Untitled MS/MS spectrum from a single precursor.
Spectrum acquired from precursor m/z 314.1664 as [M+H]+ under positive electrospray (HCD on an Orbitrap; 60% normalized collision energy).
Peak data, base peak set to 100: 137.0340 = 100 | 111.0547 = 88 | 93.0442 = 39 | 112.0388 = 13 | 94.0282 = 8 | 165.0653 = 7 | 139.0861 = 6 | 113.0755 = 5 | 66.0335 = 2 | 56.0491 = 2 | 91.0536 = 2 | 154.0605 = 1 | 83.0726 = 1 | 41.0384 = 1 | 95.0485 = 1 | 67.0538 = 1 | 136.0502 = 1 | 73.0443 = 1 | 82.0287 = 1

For [M+H]+ the neutral molecule weighs 314.1664 - 1.0073 = 313.1591.
5 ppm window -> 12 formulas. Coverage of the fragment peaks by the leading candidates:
C18H20FN3O +0.3 ppm, 57%
C8H18F3N9O +1.5 ppm, 39%
C15H21F2N3O2 -3.4 ppm, 100%
The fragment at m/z 137.0340 argues against C18H20FN3O, since only C15H21F2N3O2 gives a fit, namely C6H5N2O2+.
With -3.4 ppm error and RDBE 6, C15H21F2N3O2 fits the fragments better than the alternatives.
Top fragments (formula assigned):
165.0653 C8H9N2O2+, loss of C7H13F2N
139.0861 C7H11N2O+, loss of C8H11F2NO
137.0340 C6H5N2O2+, loss of C9H17F2N
113.0755 C7H10F+, loss of C8H12FN3O2
111.0547 C5H7N2O+, loss of C10H15F2NO
94.0282 C5H4NO+, loss of C10H18F2N2O
93.0442 C5H5N2+, loss of C10H17F2NO2
Match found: C15H21F2N3O2 / CCOc1cccc(NC(=O)NC2(C)CCC(F)(F)CC2)n1
